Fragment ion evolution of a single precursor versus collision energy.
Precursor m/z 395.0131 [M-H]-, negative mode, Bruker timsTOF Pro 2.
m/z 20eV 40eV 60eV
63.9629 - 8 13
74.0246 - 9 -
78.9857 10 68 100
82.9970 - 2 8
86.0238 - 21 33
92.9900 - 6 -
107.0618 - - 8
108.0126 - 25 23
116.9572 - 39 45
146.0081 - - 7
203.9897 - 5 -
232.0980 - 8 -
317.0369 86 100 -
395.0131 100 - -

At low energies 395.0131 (C13H16ClN2O6S2-) dominates the spectrum; 78.9857 (CH3O2S-) does so at high energies.
fragments: 317.0369 C12H14ClN2O4S-; 116.9572 C4H2ClS-; 108.0126 C2H6NO2S-; 86.0238 C3H4NO2-; 78.9857 CH3O2S-; 63.9629 O2S-
formula: C13H17ClN2O6S2
smiles: CS(=O)(=O)N(CC(=O)O)CC1CN(C(=O)c2sccc2Cl)CCO1
name: 2-(N-{[4-(3-chlorothiophene-2-carbonyl)morpholin-2-yl]methyl}methanesulfonamido)acetic acid
